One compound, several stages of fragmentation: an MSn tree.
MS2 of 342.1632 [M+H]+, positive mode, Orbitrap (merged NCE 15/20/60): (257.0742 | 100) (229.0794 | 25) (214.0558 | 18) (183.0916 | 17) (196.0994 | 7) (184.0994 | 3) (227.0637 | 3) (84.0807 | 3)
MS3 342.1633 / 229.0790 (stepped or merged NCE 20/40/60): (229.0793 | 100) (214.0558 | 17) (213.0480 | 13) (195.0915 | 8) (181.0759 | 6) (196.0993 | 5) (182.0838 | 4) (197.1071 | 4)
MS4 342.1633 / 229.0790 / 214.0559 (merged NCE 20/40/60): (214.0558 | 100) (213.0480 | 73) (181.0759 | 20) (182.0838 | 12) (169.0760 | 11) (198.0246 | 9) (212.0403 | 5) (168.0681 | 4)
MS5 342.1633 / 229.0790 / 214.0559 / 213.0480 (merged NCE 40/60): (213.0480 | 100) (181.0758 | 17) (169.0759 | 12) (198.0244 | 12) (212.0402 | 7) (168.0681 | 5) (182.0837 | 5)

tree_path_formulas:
C19H24N3OS+, minus C6H11NO gives C13H13N2S+, minus CH3 gives C12H10N2S+, minus H gives C12H9N2S+
- Write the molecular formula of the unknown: C19H23N3OS
- Candidate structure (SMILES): c1cc(-c2ccc(SCC(=O)N3CCCCC3)nn2)c(C)cc1C
